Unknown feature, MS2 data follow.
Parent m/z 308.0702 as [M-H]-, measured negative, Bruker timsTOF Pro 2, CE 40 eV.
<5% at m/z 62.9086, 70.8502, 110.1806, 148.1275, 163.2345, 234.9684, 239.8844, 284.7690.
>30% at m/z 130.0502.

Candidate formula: C15H16ClNO4. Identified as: 4-[2-(3-chlorophenyl)cyclopropanecarbonyl]morpholine-2-carboxylic acid. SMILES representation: O=C(O)C1CN(C(=O)C2CC2c2cccc(Cl)c2)CCO1.
